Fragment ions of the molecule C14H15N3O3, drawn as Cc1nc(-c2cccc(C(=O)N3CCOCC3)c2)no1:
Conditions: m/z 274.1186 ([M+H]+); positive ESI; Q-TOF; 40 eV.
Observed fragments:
90.034	21 (C6H4N+)
117.045	71 (C7H5N2+)
118.029	2 (C7H4NO+)
131.061	5 (C8H7N2+)
145.040	8 (C8H5N2O+)
146.024	3
159.056	35 (C9H7N2O+)
187.051	100 (C10H7N2O2+)
